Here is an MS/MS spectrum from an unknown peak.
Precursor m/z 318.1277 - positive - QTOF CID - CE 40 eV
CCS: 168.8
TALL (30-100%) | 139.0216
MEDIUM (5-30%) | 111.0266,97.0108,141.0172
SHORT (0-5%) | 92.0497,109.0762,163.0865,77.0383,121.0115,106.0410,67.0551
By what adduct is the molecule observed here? [M+H]+. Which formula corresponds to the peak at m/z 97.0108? C5H5S+. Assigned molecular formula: C16H19N3O2S. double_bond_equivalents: 9. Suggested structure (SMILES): C(CC(=O)NCc1cccnc1)NC(=O)c1sccc1CC. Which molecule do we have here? 3-[(3-ethylthiophen-2-yl)formamido]-N-[(pyridin-3-yl)methyl]propanamide.
